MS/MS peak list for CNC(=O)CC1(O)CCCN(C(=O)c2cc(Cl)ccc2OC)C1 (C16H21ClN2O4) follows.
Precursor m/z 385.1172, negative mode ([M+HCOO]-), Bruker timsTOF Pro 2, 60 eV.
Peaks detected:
strong (>30%): 178.005 [C9H5ClNO-] 234.033 [C12H9ClNO2-]
medium (5-30%): 111.002 [C6H4Cl-] 164.997 166.004 179.016
weak (<5%): 126.995 [C6H4ClO-] 178.988
CCS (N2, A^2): 184.4
